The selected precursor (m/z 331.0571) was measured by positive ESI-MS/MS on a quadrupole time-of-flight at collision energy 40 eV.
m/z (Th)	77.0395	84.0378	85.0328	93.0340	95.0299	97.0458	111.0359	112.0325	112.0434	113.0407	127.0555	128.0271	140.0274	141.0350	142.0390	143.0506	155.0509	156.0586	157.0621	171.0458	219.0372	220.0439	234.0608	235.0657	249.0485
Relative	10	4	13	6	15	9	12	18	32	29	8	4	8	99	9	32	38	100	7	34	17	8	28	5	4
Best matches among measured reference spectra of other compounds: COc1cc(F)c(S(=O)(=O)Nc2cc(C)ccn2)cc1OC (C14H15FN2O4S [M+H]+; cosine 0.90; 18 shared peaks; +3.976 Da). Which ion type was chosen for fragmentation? [M+H]+. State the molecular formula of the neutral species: C13H12F2N2O4S. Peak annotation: 156.0586 C8H9FO2+; 143.0506 C7H8FO2+; 141.0350 C7H6FO2+. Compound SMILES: COc1cc(F)c(S(=O)(=O)Nc2ccc(F)cn2)cc1OC.
